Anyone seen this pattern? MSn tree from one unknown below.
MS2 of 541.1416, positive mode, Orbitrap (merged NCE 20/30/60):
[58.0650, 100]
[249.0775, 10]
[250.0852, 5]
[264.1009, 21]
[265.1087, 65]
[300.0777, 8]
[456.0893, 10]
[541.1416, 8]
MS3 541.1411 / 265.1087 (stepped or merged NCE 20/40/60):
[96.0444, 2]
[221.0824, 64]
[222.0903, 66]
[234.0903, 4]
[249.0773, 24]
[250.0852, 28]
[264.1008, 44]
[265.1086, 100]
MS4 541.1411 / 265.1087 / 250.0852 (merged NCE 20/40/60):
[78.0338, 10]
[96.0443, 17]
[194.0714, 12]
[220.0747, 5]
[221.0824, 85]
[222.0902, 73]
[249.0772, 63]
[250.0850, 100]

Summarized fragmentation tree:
C25H26ClN6O4S+, minus C10H13ClN2O3S gives C15H13N4O+, minus CH3 gives C14H10N4O+
{"adduct": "[M+H]+", "formula": "C25H25ClN6O4S", "class": "Carboxylic acids and derivatives / Amino acids, peptides, and analogues", "name": "Pilaralisib", "smiles": "COc1ccc(Cl)c(Nc2nc3ccccc3nc2NS(=O)(=O)c2cccc(NC(=O)C(C)(C)N)c2)c1"}
